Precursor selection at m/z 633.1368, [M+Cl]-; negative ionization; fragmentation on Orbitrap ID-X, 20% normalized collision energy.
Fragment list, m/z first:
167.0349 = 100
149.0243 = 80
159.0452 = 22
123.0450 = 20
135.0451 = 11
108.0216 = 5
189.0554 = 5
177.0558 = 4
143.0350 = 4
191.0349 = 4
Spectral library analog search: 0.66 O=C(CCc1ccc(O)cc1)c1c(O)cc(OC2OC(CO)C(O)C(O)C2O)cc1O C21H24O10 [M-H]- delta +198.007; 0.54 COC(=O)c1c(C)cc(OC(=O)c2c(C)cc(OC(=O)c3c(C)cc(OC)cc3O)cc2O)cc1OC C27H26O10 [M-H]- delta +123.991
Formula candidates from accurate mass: C30H30O13 (-2.1 ppm), C22H22F4N10O6 (+2.4 ppm), C26H27ClN8O7 (-2.9 ppm), C16H32F2N8O10S2 (+3.9 ppm); 445 CHNOPSFCl formulas within 5 ppm
Which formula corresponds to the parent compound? C30H30O13
Which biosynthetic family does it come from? Shikimates and Phenylpropanoids / Phenylethanoids (C6-C2)
Structure, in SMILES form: O=C1C=CC(O)(CC(=O)OCC2OC(OC(=O)CC3(O)C=CC(=O)C=C3)C(OC(=O)Cc3ccccc3)C(O)C2O)C=C1
Which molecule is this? Jacaglabroside b
